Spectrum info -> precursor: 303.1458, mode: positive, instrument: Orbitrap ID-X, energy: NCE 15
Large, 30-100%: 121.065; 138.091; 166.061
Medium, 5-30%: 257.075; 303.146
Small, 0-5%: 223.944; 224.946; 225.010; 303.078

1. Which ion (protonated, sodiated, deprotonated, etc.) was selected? [M+H]+
2. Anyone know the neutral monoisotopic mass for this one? 302.1379
3. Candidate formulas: C9H24Cl2N6O (-1.1 ppm), C15H18N4O3 (+2.1 ppm), C11H23FO8 (+2.7 ppm), C13H20F2N4S (+2.8 ppm), C15H26O2S2 (+3.6 ppm); 16 CHNOPSFCl formulas within 5 ppm
4. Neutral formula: C15H18N4O3
5. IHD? 9
6. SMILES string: COc1ccccc1CNC(=O)Cn1c(N)nc(C)cc1=O
7. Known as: 2-(2-AMINO-4-METHYL-6-OXO-1,6-DIHYDROPYRIMIDIN-1-YL)-N-[(2-METHOXYPHENYL)METHYL]ACETAMIDE
